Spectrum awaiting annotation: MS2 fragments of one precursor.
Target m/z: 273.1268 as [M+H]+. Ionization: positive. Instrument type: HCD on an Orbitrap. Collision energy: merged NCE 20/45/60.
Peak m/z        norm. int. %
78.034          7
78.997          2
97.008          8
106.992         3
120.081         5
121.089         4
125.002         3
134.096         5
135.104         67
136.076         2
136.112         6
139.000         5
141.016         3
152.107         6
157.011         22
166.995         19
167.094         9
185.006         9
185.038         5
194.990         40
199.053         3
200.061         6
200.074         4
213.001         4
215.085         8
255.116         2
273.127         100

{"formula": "C12H20N2O3S", "groups": "alcohol; sulfonamide; pyridine", "smiles": "CC(O)CNS(=O)(=O)c1ccc(C(C)(C)C)nc1"}
